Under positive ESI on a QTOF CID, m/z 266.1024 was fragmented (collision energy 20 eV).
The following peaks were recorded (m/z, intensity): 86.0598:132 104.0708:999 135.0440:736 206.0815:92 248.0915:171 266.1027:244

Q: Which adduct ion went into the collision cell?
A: [M+H]+
Q: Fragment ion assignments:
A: 248.0915 C13H14NO4+; 206.0815 C11H12NO3+; 135.0440 C8H7O2+; 104.0708 C4H10NO2+; 86.0598 C4H8NO+
Q: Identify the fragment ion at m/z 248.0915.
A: C13H14NO4+
Q: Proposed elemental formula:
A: C13H15NO5
Q: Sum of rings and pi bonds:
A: 7
Q: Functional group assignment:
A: carboxylic acid, amide, benzene ring
Q: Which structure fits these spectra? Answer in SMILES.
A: CN(CCC(=O)O)C(=O)Cc1ccc2c(c1)OCO2
